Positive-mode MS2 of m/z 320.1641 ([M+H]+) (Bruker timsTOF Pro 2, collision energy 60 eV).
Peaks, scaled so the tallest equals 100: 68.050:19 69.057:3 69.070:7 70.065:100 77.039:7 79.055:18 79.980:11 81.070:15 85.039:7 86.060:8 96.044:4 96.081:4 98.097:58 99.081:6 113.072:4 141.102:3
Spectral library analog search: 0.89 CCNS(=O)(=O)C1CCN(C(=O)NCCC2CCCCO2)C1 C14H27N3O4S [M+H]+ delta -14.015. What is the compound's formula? C13H25N3O4S. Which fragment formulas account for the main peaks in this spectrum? 98.097 C6H12N+; 70.065 C4H8N+; 68.050 C4H6N+. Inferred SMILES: O=S(=O)(NCC)C1CCN(C(=O)NCCC2CCOC2)C1. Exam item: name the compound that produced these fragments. 3-(ethylsulfamoyl)-N-[2-(oxolan-3-yl)ethyl]pyrrolidine-1-carboxamide.
